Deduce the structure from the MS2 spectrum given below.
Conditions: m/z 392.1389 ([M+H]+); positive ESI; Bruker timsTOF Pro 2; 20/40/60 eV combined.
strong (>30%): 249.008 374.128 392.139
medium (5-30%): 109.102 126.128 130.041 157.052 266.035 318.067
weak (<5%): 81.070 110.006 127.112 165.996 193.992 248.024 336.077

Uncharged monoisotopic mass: 391.1314
Which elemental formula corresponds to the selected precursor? C17H22N5O4S+
Top-ranked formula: C17H21N5O4S
Contained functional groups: amide, aniline nitrogen, sulfonamide, benzene ring
Identify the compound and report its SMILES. CC1(C)OC(C)(C)CC1NC(=O)c1ccc2c(c1)S(=O)(=O)Nc1ncnn1-2
